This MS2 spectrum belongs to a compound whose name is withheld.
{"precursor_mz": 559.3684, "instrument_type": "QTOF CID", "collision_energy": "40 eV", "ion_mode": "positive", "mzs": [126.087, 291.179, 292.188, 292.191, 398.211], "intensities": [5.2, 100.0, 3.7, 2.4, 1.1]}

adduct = [2M+Na]+
neutral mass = 268.1899
precursor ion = C26H48N8NaO4+
fragments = 291.179 C13H24N4NaO2+
formula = C13H24N4O2
rdbe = 4
groups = alcohol, urea, pyrazole
smiles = CC(C)Cn1cc(NC(=O)N(CCO)C(C)C)cn1
name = 3-(2-hydroxyethyl)-1-[1-(2-methylpropyl)-1H-pyrazol-4-yl]-3-(propan-2-yl)urea
